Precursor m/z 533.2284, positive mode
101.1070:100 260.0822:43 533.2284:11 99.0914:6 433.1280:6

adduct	[M+H]+
formula	C29H27F3N6O
precursor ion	C29H28F3N6O+
fragments	433.1280 C24H16F3N4O+, 260.0822 C16H10N3O+, 101.1070 C5H13N2+, 99.0914 C5H11N2+
smiles	Cc1ccc(C(=O)Nc2ccc(CN3CCN(C)CC3)c(C(F)(F)F)c2)cc1C#Cc1cnc2[nH]ncc2c1
instrument	Orbitrap ID-X
collision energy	NCE 20
